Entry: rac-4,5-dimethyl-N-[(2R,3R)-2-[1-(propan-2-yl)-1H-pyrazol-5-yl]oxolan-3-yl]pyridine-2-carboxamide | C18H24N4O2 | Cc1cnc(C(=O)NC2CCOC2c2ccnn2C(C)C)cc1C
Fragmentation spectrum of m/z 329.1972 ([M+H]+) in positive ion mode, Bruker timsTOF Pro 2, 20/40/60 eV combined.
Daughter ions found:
329.198(100) "C18H25N4O2+"
311.187(97) "C18H23N4O+"
106.066(97) "C7H8N+"
251.130(78) "C15H15N4+"
269.141(62) "C15H17N4O+"
219.114(39) "C12H15N2O2+"
